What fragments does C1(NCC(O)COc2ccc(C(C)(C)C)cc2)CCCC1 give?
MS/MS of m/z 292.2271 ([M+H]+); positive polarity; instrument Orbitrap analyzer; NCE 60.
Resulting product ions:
TALL, above 30% of base peak:
57.0696 [C4H9+] 56.0493 [C3H6N+] 69.0696 [C5H9+] 133.0646 [C9H9O+] 74.0598 [C3H8NO+] 105.0695 [C8H9+]
MEDIUM, 5-30%:
98.0960 [C6H12N+]
